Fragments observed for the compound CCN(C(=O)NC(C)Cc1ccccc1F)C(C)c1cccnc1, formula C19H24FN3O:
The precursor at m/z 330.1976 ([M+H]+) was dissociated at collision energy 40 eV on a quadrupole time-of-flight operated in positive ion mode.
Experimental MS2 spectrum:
**Intense (30-100%)** 106.0658 / 108.0815
**Moderate (5-30%)** 80.0503 / 93.0579 / 109.0456 / 151.1237
**Faint (0-5%)** 72.0820 / 91.0548 / 122.0846 / 134.0973 / 177.1030
CCS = 174.4
